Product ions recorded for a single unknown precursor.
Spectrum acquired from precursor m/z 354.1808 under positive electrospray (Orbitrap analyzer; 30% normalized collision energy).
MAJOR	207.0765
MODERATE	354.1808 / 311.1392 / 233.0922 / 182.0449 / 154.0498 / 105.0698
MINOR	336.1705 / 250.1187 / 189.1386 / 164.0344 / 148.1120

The [M+H]+ assignment implies a neutral mass of 354.1808 - 1.0073 = 353.1735 Da.
How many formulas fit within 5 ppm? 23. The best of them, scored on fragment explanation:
C18H25F2N3S -0.6 ppm, 83%
C20H23N3O3 -1.2 ppm, 84%
C11H25FN7O3P -1.5 ppm, 84%
C15H26F3N3OS -3.8 ppm, 82%
C17H24FN3O4 -4.4 ppm, 84%
Equal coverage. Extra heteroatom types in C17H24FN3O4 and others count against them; C20H23N3O3 stands (-1.2 ppm, RDBE 11).
Main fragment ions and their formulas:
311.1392 C18H19N2O3+, loss of C2H5N
233.0922 C12H13N2O3+, loss of C8H11N
207.0765 C10H11N2O3+, loss of C10H13N
105.0698 C8H9+, loss of C12H15N3O3
Pieces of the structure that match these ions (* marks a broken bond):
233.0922 *CCN(CC*)C(=O)c1ccc2c(n1)OCCO2
105.0698 *CCc1ccccc1
Compound: C1COc2nc(C(=O)N3CCN(CCc4ccccc4)CC3)ccc2O1; Formula: C20H23N3O3
